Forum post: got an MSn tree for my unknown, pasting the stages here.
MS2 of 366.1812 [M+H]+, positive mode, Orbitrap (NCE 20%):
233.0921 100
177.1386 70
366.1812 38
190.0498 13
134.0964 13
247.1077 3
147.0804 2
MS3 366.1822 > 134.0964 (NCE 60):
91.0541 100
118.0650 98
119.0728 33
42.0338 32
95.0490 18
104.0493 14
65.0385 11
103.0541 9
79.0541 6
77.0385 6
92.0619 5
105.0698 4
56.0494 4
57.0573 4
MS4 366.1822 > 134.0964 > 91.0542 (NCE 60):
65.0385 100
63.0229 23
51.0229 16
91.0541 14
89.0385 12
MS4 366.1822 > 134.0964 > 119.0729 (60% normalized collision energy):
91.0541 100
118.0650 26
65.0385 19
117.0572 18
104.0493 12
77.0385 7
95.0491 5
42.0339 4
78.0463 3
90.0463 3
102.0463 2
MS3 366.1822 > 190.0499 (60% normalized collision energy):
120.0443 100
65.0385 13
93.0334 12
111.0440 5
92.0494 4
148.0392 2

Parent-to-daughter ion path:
C21H24N3O3+ -(C12H12N2O3)-> C9H12N+ -(C2H5N)-> C7H7+
C21H24N3O3+ -(C12H12N2O3)-> C9H12N+ -(CH3)-> C8H9N+
C21H24N3O3+ -(C11H16N2)-> C10H8NO3+
1. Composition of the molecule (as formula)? C21H23N3O3
2. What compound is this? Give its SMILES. CN1CCN(C(=O)CC2Oc3ccccc3NC2=O)C(c2ccccc2)C1
3. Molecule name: 2-[2-(4-methyl-2-phenylpiperazin-1-yl)-2-oxoethyl]-3,4-dihydro-2H-1,4-benzoxazin-3-one
